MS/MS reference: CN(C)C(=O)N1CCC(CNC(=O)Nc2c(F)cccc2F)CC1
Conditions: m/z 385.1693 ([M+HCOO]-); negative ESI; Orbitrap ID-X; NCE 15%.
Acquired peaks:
S > 30 %: 339.1638. M 5–30 %: 44.9976 128.0314.
